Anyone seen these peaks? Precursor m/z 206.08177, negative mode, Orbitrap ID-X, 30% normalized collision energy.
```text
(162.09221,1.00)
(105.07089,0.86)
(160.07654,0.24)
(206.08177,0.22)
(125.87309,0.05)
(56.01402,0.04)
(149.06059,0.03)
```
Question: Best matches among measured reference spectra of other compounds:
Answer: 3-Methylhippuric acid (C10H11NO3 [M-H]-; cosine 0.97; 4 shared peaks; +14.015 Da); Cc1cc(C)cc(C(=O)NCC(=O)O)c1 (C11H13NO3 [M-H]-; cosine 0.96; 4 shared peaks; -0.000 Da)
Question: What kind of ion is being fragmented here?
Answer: [M-H]-
Question: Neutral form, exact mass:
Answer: 207.0895
Question: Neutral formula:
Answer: C11H13NO3
Question: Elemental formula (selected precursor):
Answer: C11H12NO3-
Question: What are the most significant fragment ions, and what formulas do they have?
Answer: 162.09221 C10H12NO-, 160.07654 C10H10NO-, 105.07089 C8H9-, 56.01402 C2H2NO-
Question: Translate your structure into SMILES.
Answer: Cc1ccc(C(=O)NCC(=O)O)cc1C
Question: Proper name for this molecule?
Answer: 3,4-Dimethylhippuric acid
